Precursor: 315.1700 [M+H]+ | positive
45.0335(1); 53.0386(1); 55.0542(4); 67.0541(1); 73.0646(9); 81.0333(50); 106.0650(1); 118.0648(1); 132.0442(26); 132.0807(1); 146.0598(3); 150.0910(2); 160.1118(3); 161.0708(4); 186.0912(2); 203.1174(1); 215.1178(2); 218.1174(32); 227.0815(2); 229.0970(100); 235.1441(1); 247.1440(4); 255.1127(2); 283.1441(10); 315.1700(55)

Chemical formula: C18H22N2O3. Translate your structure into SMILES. COC1CCN(c2ccc(C(=O)NCc3ccco3)cc2)CC1. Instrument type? Orbitrap ID-X. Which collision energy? NCE 45.
